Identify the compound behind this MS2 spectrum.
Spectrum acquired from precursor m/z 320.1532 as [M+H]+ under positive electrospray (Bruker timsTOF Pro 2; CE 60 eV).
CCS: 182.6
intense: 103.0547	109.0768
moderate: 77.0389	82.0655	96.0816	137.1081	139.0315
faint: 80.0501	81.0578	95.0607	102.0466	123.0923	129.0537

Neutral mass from [M+H]+: 320.1532 - 1.0073 = 319.1459 Da.
Mass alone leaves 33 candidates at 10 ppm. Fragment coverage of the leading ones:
C13H23FN3O3P -0.6 ppm, 100%
C17H22ClN3O +2.5 ppm, 100%
C16H22N3O2P +3.0 ppm, 100%
C10H19ClFN9 +7.3 ppm, 100%
Coverage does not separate C17H22ClN3O from C16H22N3O2P; the formula is C17H22ClN3O (+2.5 ppm, RDBE 8).
Consistent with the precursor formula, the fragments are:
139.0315 C8H8Cl+, loss of C9H15N3O
137.1081 C8H13N2+, loss of C9H10ClNO
123.0923 C7H11N2+, loss of C10H12ClNO
109.0768 C6H9N2+, loss of C11H14ClNO
103.0547 C8H7+, loss of C9H16ClN3O
102.0466 C8H6+, loss of C9H17ClN3O
77.0389 C6H5+, loss of C11H18ClN3O; phenyl
Rough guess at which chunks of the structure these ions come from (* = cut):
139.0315 *C(C)c1ccc(Cl)cc1
137.1081 *Cc1c(C)nn(CC)c1C
123.0923 *c1c(C)nn(CC)c1C
103.0547 *c1ccc(C(*)C)cc1
Match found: C17H22ClN3O / CCn1nc(C)c(CC(=O)NC(C)c2ccc(Cl)cc2)c1C
